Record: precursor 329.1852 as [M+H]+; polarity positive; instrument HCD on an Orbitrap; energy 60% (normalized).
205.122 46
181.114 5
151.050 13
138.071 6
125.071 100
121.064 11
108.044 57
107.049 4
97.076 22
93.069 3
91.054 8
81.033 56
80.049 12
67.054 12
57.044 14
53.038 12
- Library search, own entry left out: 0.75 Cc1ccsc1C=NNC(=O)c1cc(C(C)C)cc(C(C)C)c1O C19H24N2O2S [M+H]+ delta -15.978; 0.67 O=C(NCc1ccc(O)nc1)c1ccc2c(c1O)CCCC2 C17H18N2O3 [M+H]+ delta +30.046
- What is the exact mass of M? 328.1787
- Which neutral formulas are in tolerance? C15H28F3O2P (+0.1 ppm), C16H28ClF3O (-0.5 ppm), C9H22F2N8O3 (-1.1 ppm), C19H24N2O3 (-2.3 ppm); 18 CHNOPSFCl formulas within 5 ppm
- Give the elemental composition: C19H24N2O3
- Give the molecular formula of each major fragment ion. 205.122 C13H17O2+; 151.050 C7H7N2O2+; 125.071 C6H9N2O+; 108.044 C6H6NO+; 97.076 C5H9N2+; 91.054 C7H7+; 80.049 C5H6N+; 57.044 C2H5N2+
- Structurally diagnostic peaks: 91.054 = benzyl/tropylium
- Which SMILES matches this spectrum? CC(=NNC(=O)c1cc(C(C)C)cc(C(C)C)c1O)c1ccco1
- So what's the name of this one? N'-[1-(2-furyl)ethylidene]-2-hydroxy-3,5-diisopropylbenzohydrazide
